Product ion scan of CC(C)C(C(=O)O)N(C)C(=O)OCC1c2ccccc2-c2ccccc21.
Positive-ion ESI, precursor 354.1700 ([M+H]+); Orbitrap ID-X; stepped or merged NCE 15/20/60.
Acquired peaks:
{"peaks": [[55.0540, 5], [86.0962, 47], [130.0861, 4], [132.1018, 66], [178.0779, 58], [179.0857, 100]]}
